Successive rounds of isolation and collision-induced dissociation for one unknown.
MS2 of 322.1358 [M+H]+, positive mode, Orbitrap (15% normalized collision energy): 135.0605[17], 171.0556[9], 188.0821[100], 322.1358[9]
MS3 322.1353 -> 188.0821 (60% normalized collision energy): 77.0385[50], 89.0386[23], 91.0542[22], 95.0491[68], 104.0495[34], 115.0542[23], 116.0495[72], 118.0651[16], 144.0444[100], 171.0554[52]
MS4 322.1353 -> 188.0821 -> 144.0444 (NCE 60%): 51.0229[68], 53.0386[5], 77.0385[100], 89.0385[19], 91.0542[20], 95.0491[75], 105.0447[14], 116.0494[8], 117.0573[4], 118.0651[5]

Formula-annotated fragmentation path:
C19H17FN3O+ -(C9H7F)-> C10H10N3O+ -(CH4N2)-> C9H6NO+
Deduce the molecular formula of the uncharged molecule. C19H16FN3O
Please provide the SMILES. c1ccc(-c2[nH]ncc2C(=O)NC2CCc3ccc(F)cc32)cc1
